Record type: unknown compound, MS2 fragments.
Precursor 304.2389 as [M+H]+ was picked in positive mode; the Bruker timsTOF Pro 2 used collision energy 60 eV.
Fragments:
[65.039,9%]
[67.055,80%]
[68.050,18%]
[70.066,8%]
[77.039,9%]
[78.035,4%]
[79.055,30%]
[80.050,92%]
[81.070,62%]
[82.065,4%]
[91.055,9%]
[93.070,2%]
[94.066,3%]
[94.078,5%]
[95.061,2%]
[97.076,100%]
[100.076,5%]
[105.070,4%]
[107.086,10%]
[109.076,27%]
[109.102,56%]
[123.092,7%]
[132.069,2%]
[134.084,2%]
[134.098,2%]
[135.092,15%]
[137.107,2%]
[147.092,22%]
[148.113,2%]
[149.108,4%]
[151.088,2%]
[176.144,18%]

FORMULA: C18H29N3O
SMILES: COC1CC(c2nc(C)c(C)[nH]2)N(CCC2=CCCCC2)C1
